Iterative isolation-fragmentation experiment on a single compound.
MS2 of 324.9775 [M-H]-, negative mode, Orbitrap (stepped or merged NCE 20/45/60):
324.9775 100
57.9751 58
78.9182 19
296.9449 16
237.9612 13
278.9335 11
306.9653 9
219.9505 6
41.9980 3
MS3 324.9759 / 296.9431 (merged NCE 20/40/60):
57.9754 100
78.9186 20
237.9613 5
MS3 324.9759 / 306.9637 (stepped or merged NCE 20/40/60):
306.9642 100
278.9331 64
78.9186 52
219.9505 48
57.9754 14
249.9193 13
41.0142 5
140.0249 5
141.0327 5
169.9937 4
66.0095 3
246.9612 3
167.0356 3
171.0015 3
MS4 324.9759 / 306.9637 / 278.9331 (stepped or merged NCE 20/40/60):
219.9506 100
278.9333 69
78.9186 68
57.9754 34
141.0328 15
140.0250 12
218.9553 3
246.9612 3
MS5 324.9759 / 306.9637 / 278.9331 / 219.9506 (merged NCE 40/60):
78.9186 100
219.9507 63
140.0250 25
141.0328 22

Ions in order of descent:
C11H10BrN4OS-, minus C2H4 gives C9H6BrN4OS-
C11H10BrN4OS-, minus H2O gives C11H8BrN4S-, minus C2H4 gives C9H4BrN4S-, minus CHNS gives C8H3BrN3-
Empirical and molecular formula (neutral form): C11H11BrN4OS
Name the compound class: Organosulfur compounds > Thioethers > Aryl thioethers
Can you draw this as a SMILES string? CCSc1nc(=O)c(-c2cc(Br)ccc2N)n[nH]1
